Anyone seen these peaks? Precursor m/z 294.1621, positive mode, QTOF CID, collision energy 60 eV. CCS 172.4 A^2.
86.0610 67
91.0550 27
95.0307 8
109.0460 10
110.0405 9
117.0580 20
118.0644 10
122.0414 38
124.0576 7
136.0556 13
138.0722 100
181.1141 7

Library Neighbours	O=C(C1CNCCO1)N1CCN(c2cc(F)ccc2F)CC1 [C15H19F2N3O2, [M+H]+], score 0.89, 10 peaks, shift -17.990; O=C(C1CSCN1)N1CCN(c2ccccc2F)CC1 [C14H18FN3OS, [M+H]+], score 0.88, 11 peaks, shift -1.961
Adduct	[M+H]+
Formula	C15H20FN3O2
Diagnostic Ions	109.0460 = fluorobenzyl
Name	2-[4-(2-fluorophenyl)piperazine-1-carbonyl]morpholine
Smiles	Fc1ccccc1N1CCN(C(=O)C2CNCCO2)CC1
